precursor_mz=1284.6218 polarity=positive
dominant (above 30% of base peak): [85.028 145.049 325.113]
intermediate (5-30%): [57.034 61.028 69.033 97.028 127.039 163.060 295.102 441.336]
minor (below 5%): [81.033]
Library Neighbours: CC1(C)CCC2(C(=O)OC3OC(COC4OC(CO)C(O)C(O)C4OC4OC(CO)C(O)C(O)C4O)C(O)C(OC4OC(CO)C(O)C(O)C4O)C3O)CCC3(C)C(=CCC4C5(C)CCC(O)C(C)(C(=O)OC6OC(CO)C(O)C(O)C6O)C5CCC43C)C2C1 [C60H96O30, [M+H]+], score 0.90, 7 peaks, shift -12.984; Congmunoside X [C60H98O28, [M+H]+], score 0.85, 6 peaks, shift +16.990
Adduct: [M+NH4]+
Formula: C59H94O29
Class: Terpene glycosides
Np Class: Terpenoids; Triterpenoids
Groups: carboxylic acid, ester, alcohol, glycoside
Smiles: CC1(C)CCC2(C(=O)OC3OC(COC4OC(CO)C(O)C(O)C4OC4OC(CO)C(O)C(O)C4O)C(O)C(OC4OC(CO)C(O)C(O)C4O)C3O)CCC3(C)C(=CCC4C5(C)CCC(OC6OCC(O)C(O)C6O)C(C)(C(=O)O)C5CCC43C)C2C1
Main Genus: Dianthus
Instrument: Orbitrap ID-X, MSn scans merged into one pseudo-MS2
Collision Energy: stepped or merged NCE 15/20/40/60
